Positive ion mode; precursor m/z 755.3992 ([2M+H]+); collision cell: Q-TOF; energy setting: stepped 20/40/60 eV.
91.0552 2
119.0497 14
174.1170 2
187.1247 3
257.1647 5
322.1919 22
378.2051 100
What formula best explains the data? C20H23N7O. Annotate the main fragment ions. 378.2051 C20H24N7O+; 257.1647 C16H21N2O+; 119.0497 C8H7O+. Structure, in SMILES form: C1C2CCCC2(CNC(=O)c2ccccc2C)CN1c1ccc2nnnn2n1.
